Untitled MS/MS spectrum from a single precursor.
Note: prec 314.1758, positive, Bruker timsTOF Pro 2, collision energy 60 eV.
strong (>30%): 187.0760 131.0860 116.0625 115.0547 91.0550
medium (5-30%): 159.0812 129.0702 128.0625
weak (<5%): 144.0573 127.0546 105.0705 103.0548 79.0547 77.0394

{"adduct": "[M+H]+", "neutral_mass": "313.1678", "precursor_ion": "C19H24NO3+", "fragments": "187.0760 C12H11O2+; 159.0812 C11H11O+; 131.0860 C10H11+; 129.0702 C10H9+; 128.0625 C10H8+; 116.0625 C9H8+; 115.0547 C9H7+; 91.0550 C7H7+", "diagnostic_ions": "77.0394 = phenyl", "formula": "C19H23NO3", "rdbe": "9", "groups": "amide, benzene ring, furan", "smiles": "Cc1ccc(C)c2c(C)c(C(=O)N3CC4(CCOCC4)C3)oc12"}
